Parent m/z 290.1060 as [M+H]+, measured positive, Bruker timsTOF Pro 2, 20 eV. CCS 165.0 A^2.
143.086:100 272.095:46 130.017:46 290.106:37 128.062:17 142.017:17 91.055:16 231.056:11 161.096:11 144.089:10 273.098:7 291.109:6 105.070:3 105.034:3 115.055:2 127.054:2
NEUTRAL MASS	289.0982
CANDIDATE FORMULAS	C7H18Cl2FN7 (+0.9 ppm), C12H19NO5S (+1.1 ppm), C15H16ClN3O (+1.8 ppm), C16H19NS2 (+9.8 ppm); 37 CHNOPSFCl formulas within 10 ppm
FORMULA	C15H16ClN3O
SMILES	C1(CNc2ncc(Cl)cn2)(c2ccccc2)CC(O)C1
